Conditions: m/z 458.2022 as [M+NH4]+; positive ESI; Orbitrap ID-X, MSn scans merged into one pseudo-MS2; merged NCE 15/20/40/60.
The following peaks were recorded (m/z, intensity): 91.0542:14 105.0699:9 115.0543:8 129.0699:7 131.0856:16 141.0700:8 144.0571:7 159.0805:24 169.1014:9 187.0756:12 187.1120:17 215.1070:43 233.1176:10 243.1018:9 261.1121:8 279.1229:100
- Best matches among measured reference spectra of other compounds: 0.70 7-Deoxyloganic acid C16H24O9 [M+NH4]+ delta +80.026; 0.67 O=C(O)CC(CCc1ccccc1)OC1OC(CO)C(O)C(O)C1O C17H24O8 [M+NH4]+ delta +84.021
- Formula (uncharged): C21H28O10
- To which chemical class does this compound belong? Organooxygen compounds / Carbohydrates and carbohydrate conjugates
- Notes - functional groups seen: lactone, ketone, alcohol, glycoside
- Any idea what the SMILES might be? CC1=C2C(=O)C=C(COC3OC(CO)C(O)C(O)C3O)C2C2OC(=O)C(C)C2C(O)C1
- Proposed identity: Cichorioside B
- Family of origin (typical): Asteraceae
